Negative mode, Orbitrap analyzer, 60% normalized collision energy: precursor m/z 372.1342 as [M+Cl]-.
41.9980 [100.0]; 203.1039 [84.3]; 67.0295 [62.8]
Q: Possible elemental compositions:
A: C17H19N7O (-0.9 ppm), C14H28NO6P (-1.9 ppm), C12H19F4N7 (+2.9 ppm); 17 CHNOPSFCl formulas within 5 ppm
Q: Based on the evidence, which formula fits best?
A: C17H19N7O
Q: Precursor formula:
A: C17H19ClN7O-
Q: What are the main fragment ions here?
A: 67.0295 C3H3N2-; 41.9980 CNO-
Q: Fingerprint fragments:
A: 41.9980 = cyanate
Q: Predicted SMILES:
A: c1ccnn1-c1ccc(NCCNC(=O)Nc2ccc(C)cc2)nn1
